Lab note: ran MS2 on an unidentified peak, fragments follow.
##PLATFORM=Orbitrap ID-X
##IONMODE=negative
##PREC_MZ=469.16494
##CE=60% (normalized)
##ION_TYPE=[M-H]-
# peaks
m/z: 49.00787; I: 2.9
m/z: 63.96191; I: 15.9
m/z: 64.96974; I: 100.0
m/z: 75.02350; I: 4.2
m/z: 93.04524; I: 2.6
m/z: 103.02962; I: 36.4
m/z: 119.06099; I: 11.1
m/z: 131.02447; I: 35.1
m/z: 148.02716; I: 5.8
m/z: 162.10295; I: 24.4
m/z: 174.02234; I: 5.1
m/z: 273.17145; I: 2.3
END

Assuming [M-H]-, what neutral mass results? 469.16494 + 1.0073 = 470.1722 Da.
148 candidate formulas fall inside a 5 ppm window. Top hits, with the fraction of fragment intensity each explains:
C17H26F4N6O3S -0.2 ppm, 100%
C16H27N10O3PS -0.8 ppm, 100%
C17H27ClN10O2S -1.2 ppm, 100%
C22H26N6O4S -3.0 ppm, 100%
Rather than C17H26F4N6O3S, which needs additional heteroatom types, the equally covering C22H26N6O4S is selected (-3.0 ppm, RDBE 13).
Subformula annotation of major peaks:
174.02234 C6H8NO3S-, loss of C16H17N5O
162.10295 C9H12N3-, loss of C13H13N3O4S
131.02447 C7H3N2O-, loss of C15H22N4O3S
119.06099 C7H7N2-, loss of C15H18N4O4S
103.02962 C6H3N2-, loss of C16H22N4O4S
64.96974 HO2S-, loss of C22H24N6O2
63.96191 O2S-, loss of C22H25N6O2
Annotation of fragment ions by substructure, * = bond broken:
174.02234 *C(=O)C1CCN(S(*)(=O)=O)CC1
162.10295 *N1CCN(c2ccccn2)CC1
131.02447 *c1ccc(-c2ccn[nH]2)o1
The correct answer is 1-(1-{[5-(1H-PYRAZOL-5-YL)FURAN-2-YL]SULFONYL}PIPERIDINE-4-CARBONYL)-4-(PYRIDIN-2-YL)PIPERAZINE, C22H26N6O4S, SMILES O=C(C1CCN(S(=O)(=O)c2ccc(-c3ccn[nH]3)o2)CC1)N1CCN(c2ccccn2)CC1.
